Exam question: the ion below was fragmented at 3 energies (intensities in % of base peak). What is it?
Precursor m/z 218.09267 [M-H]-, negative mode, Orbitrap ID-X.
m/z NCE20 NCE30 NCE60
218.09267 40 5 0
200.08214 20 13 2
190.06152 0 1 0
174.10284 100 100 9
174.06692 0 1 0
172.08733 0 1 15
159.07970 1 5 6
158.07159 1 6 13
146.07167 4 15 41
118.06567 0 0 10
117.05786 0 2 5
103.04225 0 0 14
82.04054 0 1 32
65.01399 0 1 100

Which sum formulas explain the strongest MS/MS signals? 200.08214 C11H10N3O-, 174.10284 C10H12N3-, 172.08733 C10H10N3-, 158.07159 C9H8N3-, 146.07167 C8H8N3-
Formula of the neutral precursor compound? C11H13N3O2
Best-matching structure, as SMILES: O=C(O)CCc1c(C)nc2ccnn2c1C
